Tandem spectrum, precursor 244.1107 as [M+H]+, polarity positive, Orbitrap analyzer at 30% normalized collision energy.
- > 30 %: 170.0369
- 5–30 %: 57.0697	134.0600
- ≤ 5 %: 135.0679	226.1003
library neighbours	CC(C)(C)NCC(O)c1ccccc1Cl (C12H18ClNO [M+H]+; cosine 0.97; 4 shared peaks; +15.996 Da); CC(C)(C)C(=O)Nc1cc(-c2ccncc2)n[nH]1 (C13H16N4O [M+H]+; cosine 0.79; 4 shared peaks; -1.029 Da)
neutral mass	243.1026
candidate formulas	C8H19FNO4P (-0.6 ppm), C7H15F2N3O4 (+1.5 ppm), C12H18ClNO2 (+3.4 ppm), C8H11F2N7 (-4.0 ppm); 8 CHNOPSFCl formulas within 5 ppm
formula	C12H18ClNO2
class	Phenols / Halophenols
smiles	Clc1cc(O)ccc1C(O)CNC(C)(C)C
name	Hoku-81
